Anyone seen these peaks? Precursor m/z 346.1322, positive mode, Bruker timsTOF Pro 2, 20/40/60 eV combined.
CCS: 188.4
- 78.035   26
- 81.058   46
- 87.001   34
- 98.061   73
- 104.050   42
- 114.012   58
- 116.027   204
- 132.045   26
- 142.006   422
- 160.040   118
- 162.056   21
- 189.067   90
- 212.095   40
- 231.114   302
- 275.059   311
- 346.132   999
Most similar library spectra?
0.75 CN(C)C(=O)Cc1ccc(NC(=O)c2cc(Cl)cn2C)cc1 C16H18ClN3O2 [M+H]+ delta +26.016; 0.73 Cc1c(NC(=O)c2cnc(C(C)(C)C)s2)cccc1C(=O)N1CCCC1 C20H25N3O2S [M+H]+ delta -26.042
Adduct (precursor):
[M+H]+
Formulas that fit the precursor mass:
C18H20ClN3O2 (+1.5 ppm), C16H19N5O2S (-3.0 ppm), C24H15N3 (-4.9 ppm), C15H24ClN3O2S (-8.3 ppm); 64 CHNOPSFCl formulas within 10 ppm
Determine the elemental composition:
C18H20ClN3O2
Detected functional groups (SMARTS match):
amide, benzene ring, pyrrolidine, aryl chloride
Which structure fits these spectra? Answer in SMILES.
Cc1c(NC(=O)c2cc(Cl)cn2C)cccc1C(=O)N1CCCC1
What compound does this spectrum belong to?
4-chloro-1-methyl-N-[2-methyl-3-(pyrrolidine-1-carbonyl)phenyl]-1H-pyrrole-2-carboxamide
